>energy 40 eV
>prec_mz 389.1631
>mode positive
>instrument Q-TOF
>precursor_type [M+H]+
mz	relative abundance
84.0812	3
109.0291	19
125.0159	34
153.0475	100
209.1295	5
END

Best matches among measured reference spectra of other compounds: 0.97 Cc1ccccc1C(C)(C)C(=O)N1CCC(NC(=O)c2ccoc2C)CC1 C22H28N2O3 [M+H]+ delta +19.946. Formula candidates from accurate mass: C13H27Cl2FN6O2 (+0.4 ppm), C21H25ClN2O3 (+1.2 ppm), C22H28O2S2 (+7.1 ppm), C18H29ClN2O3S (-7.5 ppm), C21H24O7 (+9.3 ppm); 117 CHNOPSFCl formulas within 10 ppm. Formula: C21H25ClN2O3. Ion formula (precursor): C21H26ClN2O3+. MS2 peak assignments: 153.0475 C9H10Cl+, 125.0159 C7H6Cl+, 109.0291 C6H5O2+. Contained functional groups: amide, benzene ring, piperidine, furan, aryl chloride. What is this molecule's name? N-{1-[2-(4-chlorophenyl)-2-methylpropanoyl]piperidin-4-yl}-2-methylfuran-3-carboxamide. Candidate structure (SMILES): Cc1occc1C(=O)NC1CCN(C(=O)C(C)(C)c2ccc(Cl)cc2)CC1.
